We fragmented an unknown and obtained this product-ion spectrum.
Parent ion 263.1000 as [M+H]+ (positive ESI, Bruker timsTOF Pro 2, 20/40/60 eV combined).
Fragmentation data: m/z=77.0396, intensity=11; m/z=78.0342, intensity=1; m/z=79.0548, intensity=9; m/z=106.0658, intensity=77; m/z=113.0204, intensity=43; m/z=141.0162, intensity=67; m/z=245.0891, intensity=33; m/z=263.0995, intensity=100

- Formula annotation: C14H12F2N2O
- Substructure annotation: amide, benzene ring, pyridine, aryl fluoride
- Putative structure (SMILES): Cc1cccnc1CNC(=O)c1cc(F)ccc1F
